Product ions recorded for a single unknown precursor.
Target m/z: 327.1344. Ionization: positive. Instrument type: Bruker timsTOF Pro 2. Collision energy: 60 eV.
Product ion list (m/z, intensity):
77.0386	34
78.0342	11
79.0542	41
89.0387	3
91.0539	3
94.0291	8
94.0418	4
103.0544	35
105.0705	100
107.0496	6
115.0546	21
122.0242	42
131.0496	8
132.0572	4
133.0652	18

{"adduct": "[M+H]+", "formula": "C18H18N2O4", "smiles": "C(=O)(NC1(c2ccc(OCC)cc2)CC1)c1ccc(C(=O)O)cn1"}
